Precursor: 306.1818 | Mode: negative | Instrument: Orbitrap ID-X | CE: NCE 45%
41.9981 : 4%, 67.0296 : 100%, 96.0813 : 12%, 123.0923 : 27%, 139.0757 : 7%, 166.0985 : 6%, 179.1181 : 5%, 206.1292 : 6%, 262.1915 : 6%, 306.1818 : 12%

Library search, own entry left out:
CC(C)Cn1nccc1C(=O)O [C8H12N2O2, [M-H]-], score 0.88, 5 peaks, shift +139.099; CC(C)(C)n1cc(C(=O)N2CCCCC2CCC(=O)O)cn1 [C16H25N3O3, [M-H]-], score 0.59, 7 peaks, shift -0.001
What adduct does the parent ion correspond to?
[M-H]-
Determine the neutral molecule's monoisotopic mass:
307.1896
Which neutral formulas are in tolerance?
C14H27F2N3S (-1.0 ppm), C16H25N3O3 (-1.7 ppm), C10H26N7O2P (+1.7 ppm), C9H22FN9O2 (+3.3 ppm), C9H25N9OS (-3.9 ppm); 7 CHNOPSFCl formulas within 5 ppm
Top-ranked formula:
C16H25N3O3
Which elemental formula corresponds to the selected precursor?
C16H24N3O3-
Which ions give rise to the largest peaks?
123.0923 C7H11N2-; 96.0813 C6H10N-; 67.0296 C3H3N2-
Best-matching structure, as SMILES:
CC(C)(C)n1cc(C(=O)NC2(C(=O)O)CCCCCC2)cn1
